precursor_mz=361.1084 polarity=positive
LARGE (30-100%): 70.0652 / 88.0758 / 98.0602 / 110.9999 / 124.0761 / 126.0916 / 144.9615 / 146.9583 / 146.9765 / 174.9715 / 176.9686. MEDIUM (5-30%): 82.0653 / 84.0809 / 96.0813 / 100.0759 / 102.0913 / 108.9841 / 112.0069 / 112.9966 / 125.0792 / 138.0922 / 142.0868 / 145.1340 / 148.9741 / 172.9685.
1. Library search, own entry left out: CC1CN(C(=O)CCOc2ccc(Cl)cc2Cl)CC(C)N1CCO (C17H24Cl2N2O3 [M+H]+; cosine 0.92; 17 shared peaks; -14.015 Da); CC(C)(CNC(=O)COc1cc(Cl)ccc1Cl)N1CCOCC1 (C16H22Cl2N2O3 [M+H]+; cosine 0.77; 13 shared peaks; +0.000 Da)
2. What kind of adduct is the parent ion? [M+H]+
3. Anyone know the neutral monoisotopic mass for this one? 360.1007
4. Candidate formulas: C12H25O8PS (+1.0 ppm), C16H22Cl2N2O3 (+1.0 ppm), C14H26ClFO3S2 (+4.3 ppm), C15H16F4N4S (-5.7 ppm), C12H22FO9P (+7.2 ppm); 117 CHNOPSFCl formulas within 10 ppm
5. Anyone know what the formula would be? C16H22Cl2N2O3
6. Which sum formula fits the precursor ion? C16H23Cl2N2O3+
7. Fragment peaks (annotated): 124.0761 C7H10NO+, 110.9999 C6H4Cl+, 88.0758 C4H10NO+
8. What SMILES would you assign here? CC1CN(C(=O)CCOc2ccc(Cl)cc2Cl)CCN1CCO
9. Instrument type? Bruker timsTOF Pro 2
10. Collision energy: 60 eV
11. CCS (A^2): 181.0
